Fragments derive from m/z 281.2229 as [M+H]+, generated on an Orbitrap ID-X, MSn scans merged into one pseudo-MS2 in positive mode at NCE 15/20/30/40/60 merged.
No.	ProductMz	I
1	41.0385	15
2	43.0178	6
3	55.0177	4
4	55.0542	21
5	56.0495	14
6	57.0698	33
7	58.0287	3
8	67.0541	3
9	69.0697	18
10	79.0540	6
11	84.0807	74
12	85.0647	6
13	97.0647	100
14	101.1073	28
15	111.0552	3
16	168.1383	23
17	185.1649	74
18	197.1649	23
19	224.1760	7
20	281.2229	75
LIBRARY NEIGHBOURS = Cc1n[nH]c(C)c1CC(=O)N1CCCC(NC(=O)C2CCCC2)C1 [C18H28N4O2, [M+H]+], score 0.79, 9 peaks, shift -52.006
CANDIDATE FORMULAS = C9H28N8S (-0.5 ppm), C16H28N2O2 (+1.9 ppm), C13H29FN2O3 (-2.1 ppm), C11H29ClN6 (+5.0 ppm)
FORMULA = C16H28N2O2
PRECURSOR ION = C16H29N2O2+
FRAGMENTS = 197.1649 C11H21N2O+, 185.1649 C10H21N2O+, 168.1383 C10H18NO+, 101.1073 C5H13N2+, 97.0647 C6H9O+, 84.0807 C5H10N+, 57.0698 C4H9+, 55.0542 C4H7+
RDBE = 4
SMILES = CC(C)CC(=O)N1CCC(NC(=O)C2CC2(C)C)CC1
